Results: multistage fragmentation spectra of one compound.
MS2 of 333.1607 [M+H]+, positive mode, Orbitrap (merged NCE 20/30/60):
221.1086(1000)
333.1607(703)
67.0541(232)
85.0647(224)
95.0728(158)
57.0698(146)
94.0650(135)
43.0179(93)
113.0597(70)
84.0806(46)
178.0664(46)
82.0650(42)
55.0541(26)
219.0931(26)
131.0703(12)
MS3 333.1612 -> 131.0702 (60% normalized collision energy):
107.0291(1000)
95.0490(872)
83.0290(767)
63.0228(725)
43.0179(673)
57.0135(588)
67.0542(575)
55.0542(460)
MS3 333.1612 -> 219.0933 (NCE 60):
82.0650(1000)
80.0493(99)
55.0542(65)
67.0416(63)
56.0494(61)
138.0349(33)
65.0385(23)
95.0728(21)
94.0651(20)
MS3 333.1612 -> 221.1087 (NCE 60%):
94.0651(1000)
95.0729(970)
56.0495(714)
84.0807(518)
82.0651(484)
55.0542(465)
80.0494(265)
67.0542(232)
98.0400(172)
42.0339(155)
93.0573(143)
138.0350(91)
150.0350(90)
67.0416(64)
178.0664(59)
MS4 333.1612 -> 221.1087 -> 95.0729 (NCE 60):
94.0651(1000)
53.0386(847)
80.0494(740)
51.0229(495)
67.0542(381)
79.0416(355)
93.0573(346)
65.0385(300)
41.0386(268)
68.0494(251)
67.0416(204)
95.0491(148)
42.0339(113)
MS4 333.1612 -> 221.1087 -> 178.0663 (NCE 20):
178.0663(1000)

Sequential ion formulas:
C18H22FN2O3+ -(C6H10O2)-> C12H12FN2O+
C18H22FN2O3+ -(C6H8O2)-> C12H14FN2O+ -(C6H5FNO)-> C6H9N+
C18H22FN2O3+ -(C6H8O2)-> C12H14FN2O+ -(C2H5N)-> C10H9FNO+
- What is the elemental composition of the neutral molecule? C18H21FN2O3
- Give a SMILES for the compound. O=C(C1CCCOC1)N1CCC(c2noc3cc(F)ccc23)CC1
